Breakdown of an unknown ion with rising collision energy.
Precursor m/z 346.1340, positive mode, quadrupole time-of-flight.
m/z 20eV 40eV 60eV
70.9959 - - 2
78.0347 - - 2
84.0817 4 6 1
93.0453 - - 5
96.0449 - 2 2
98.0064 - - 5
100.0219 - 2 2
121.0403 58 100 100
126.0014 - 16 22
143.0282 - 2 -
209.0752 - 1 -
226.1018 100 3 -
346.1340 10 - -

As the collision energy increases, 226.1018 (C10H16N3OS+) gives way to 121.0403 (C6H5N2O+) as the dominant ion.
Anyone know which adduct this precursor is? [M+H]+. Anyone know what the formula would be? C16H19N5O2S. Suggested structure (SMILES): Cc1ncsc1C(=O)NC1CCN(C(=O)Nc2ccncc2)CC1.
